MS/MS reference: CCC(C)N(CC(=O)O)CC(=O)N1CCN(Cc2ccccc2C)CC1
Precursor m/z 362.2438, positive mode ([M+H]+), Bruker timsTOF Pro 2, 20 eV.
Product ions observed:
**30-100%** 144.102, 306.182, 362.244
**5-30%** 105.070, 191.155, 316.239
**0-5%** 88.039, 192.103, 260.176
Collision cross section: 194.8
